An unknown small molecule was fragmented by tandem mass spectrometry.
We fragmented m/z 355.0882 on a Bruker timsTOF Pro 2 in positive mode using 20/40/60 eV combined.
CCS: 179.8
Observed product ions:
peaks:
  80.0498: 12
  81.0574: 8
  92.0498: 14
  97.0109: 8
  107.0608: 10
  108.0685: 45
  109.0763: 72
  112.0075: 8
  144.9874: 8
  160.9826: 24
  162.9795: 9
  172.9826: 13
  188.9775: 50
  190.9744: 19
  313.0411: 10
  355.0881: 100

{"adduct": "[M+H]+", "neutral_mass": "354.0805", "precursor_ion": "C16H20ClN2O3S+", "fragments": "188.9775 C7H6ClO2S+, 160.9826 C6H6ClOS+, 109.0763 C6H9N2+, 108.0685 C6H8N2+, 92.0498 C6H6N+", "formula": "C16H19ClN2O3S", "rdbe": "8", "groups": "sulfonamide; benzene ring; pyridine; aryl chloride", "smiles": "CCCOc1cc(C)c(Cl)cc1S(=O)(=O)Nc1ncccc1C", "name": "5-chloro-4-methyl-N-(3-methylpyridin-2-yl)-2-propoxybenzene-1-sulfonamide"}
